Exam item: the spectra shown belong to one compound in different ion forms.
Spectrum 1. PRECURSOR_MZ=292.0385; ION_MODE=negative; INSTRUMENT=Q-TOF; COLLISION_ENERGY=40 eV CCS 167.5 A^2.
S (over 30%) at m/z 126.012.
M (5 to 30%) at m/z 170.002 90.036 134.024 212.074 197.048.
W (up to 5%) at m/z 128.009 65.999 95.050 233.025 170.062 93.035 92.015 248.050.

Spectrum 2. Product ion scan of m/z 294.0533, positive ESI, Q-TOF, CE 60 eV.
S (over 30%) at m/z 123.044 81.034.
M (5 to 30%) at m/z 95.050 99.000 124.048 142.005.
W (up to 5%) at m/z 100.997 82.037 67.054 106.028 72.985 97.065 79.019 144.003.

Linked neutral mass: 293.0458 from 292.0385 as [M-H]-; 293.0460 from 294.0533 as [M+H]+
Formula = C14H12ClNO4
Fragments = from the [M-H]- precursor, 212.074 C13H10NO2-, 170.002 C7H5ClNO2-, 134.024 C7H4NO2-, 126.012 C6H5ClN-, 90.036 C6H4N-
Smiles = Cc1cc(C(=O)Nc2ccc(C(=O)O)c(Cl)c2)c(C)o1
